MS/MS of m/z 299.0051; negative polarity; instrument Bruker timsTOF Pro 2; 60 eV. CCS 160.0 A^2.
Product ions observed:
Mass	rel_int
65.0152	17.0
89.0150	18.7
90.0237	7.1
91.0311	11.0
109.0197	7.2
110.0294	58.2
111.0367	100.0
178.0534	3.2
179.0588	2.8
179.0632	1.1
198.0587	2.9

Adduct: [M-H]-
Formula: C12H10ClFN2O2S
Fragments: 111.0367 C5H4FN2-, 109.0197 C5H2FN2-, 89.0150 C5HN2-
Groups: sulfonamide; benzene ring; pyridine; aryl fluoride; aryl chloride
Name: 2-chloro-N-(3-fluoropyridin-4-yl)-5-methylbenzene-1-sulfonamide
Smiles: c1nccc(NS(=O)(=O)c2cc(C)ccc2Cl)c1F
